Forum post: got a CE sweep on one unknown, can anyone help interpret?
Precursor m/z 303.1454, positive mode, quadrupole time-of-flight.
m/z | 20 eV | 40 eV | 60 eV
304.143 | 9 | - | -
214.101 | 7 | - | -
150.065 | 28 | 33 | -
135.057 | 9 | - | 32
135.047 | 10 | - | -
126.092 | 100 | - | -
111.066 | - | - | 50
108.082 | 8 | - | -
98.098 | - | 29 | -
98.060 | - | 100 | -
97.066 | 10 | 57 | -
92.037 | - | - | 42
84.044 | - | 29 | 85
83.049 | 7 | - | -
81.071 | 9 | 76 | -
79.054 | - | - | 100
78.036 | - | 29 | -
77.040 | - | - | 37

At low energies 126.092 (C7H12NO+) dominates the spectrum; 79.054 (C6H7+) does so at high energies.
{"adduct": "[M+H]+", "formula": "C15H18N4O3", "smiles": "n1oc(C2(C(C)C)CNC(=O)C2)nc1-c1cccnc1OC"}
